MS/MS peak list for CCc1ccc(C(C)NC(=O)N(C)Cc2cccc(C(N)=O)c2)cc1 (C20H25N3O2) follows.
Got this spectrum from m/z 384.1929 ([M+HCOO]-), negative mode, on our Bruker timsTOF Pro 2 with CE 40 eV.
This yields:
Intense [30-100%]:
163.087 [C9H11N2O-]
Moderate [5-30%]:
105.072 [C8H9-], 271.008
Faint [0-5%]:
120.046 [C7H6NO-], 209.044
Collision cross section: 193.2
